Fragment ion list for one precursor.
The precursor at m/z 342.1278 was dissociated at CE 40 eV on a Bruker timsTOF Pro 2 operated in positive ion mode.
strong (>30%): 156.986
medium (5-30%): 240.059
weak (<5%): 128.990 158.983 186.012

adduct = [M+H]+
neutral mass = 341.1194
precursor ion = C17H22ClFNO3+
formula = C17H21ClFNO3
rdbe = 7
smiles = O=C(c1c(F)cccc1Cl)N1CCC(OCC2CCCO2)CC1
